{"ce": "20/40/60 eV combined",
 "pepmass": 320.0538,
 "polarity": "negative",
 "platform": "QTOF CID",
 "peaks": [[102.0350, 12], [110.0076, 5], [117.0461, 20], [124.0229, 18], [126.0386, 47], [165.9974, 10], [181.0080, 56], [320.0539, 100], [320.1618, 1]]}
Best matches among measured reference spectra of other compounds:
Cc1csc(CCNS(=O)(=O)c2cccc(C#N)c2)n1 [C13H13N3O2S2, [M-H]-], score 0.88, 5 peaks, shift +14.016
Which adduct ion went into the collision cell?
[M-H]-
Enter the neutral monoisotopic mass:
321.0606
Molecular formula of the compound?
C14H15N3O2S2
Main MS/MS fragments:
181.0080 C7H5N2O2S-; 165.9974 C7H4NO2S-; 126.0386 C6H8NS-; 124.0229 C6H6NS-; 110.0076 C5H4NS-; 102.0350 C7H4N-
Structure, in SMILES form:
CCc1cnc(CCNS(=O)(=O)c2cccc(C#N)c2)s1
